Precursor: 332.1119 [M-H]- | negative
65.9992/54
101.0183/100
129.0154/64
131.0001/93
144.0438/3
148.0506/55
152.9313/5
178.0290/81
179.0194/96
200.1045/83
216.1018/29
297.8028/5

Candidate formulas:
C15H18F3NO4 (+1.2 ppm), C16H19F4NS (+5.2 ppm), C8H15F4N7O3 (+5.8 ppm), C17H19NO6 (-6.2 ppm); 62 CHNOPSFCl formulas within 10 ppm
Neutral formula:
C15H18F3NO4
If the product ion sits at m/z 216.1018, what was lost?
C4H4O4
Assigned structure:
Cc1occ(C(F)(F)F)c1C(=O)N1CCCC(CC(=O)O)CC1
MS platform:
Bruker timsTOF Pro 2
Energy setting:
40 eV
Collision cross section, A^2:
191.7
